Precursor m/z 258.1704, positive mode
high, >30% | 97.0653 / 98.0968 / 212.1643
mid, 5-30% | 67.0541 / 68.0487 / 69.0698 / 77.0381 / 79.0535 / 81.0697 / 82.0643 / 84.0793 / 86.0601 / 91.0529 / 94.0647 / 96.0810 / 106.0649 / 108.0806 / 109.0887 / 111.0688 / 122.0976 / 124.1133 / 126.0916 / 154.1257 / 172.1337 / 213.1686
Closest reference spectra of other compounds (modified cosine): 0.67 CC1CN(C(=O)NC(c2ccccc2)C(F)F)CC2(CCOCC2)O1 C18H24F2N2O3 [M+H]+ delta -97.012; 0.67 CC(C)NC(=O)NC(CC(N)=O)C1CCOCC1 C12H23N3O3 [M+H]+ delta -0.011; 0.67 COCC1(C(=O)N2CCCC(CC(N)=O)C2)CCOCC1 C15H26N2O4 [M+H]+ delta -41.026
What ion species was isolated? [M+H]+
What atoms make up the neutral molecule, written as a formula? C13H23NO4
Proposed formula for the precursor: C13H24NO4+
Assign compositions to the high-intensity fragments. 212.1643 C12H22NO2+, 98.0968 C6H12N+, 97.0653 C6H9O+
Functional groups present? amide; alcohol; morpholine
Deduced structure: CC1CN(C(=O)C(C)(C)O)CC2(CCOCC2)O1
Which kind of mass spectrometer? Bruker timsTOF Pro 2
Energy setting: 40 eV
Collision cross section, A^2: 157.0
